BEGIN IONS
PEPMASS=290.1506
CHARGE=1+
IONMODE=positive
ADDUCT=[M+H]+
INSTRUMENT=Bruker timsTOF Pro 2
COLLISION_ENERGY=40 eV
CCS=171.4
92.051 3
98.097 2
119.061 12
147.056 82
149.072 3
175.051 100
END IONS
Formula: C15H19N3O3
Groups: amide; alcohol; benzene ring; imidazole
Smiles: c1c(C(=O)N(C)CC2(CO)CC2)ccc2[nH]c(=O)n(C)c12
